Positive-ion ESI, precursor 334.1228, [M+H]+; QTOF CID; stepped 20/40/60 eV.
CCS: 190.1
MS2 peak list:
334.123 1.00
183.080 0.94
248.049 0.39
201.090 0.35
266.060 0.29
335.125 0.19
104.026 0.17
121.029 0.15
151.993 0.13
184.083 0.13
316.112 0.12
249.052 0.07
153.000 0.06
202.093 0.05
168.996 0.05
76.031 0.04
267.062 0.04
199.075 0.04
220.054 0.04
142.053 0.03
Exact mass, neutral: 333.1147. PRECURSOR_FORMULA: C16H20N3O3S+. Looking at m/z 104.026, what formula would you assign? C5H2N3+. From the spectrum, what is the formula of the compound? C16H19N3O3S. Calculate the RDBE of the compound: 9. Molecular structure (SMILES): Cc1cc(NC(=O)c2ccc(S(=O)(=O)C3CCCC3)cc2)[nH]n1.
